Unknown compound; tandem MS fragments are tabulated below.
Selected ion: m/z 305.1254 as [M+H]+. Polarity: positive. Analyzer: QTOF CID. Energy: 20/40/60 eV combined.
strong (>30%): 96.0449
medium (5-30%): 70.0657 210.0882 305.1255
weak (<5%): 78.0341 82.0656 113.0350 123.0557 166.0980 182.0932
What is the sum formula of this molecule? C14H16N4O4. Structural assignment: Cc1nn(CC(=O)N2CCC(Oc3ccncc3)C2)c(=O)o1. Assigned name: 5-methyl-3-{2-oxo-2-[(3R)-3-(pyridin-4-yloxy)pyrrolidin-1-yl]ethyl}-2,3-dihydro-1,3,4-oxadiazol-2-one.
